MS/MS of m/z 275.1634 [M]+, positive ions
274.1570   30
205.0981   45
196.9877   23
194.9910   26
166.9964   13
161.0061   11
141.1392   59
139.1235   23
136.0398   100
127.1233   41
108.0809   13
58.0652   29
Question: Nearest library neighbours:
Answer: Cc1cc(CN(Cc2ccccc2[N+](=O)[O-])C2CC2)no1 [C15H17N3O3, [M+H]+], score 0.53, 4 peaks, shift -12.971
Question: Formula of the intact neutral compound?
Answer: C15H21N3O2
Question: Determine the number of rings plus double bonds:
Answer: 7
Question: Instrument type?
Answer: Orbitrap ID-X
Question: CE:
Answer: NCE 30%
